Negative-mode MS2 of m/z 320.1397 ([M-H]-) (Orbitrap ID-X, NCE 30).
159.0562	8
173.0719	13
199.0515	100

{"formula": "C19H19N3O2", "fragments": "199.0515 C11H7N2O2-; 173.0719 C10H9N2O-; 159.0562 C9H7N2O-", "smiles": "CCc1ccccc1NC(=O)COc1nc(C)nc2ccccc12"}
